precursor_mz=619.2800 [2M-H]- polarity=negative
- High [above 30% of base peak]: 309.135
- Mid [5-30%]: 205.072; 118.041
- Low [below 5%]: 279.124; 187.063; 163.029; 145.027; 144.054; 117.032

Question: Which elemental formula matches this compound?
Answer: C17H18N4O2
Question: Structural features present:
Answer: amide; alcohol; benzene ring; pyridine; imidazole
Question: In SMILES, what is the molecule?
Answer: O=C(c1ccc2nc[nH]c2n1)N(CCO)CCc1ccccc1
Question: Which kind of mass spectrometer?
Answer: Bruker timsTOF Pro 2
Question: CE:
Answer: 60 eV
Question: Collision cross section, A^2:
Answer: 244.2
